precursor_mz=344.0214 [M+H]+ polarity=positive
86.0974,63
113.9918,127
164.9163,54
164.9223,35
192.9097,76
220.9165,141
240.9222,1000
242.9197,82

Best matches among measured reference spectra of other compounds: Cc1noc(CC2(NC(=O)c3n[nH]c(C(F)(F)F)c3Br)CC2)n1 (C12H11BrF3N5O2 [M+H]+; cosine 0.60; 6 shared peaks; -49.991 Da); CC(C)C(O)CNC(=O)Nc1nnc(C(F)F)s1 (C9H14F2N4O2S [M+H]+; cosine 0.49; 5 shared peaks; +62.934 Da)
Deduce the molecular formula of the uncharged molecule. C10H13BrF3N3O2
Formula, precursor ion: C10H14BrF3N3O2+
Annotated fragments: 240.9222 C5HBrF3N2O+, 86.0974 C5H12N+
Lost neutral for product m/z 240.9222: C5H13NO
Structural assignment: Brc1c(C(=O)NC(C)C(O)CC)n[nH]c1C(F)(F)F
So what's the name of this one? 4-bromo-N-(3-hydroxypentan-2-yl)-5-(trifluoromethyl)-1H-pyrazole-3-carboxamide
MS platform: Bruker timsTOF Pro 2
CE: 40 eV
Collision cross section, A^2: 160.8
